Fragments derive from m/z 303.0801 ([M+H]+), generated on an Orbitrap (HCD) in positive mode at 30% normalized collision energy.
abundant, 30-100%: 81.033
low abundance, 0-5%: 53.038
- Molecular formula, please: C15H14N2O3S
- Parent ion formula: C15H15N2O3S+
- Any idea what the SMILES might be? COc1ccc2sc(N(Cc3ccco3)C(C)=O)nc2c1
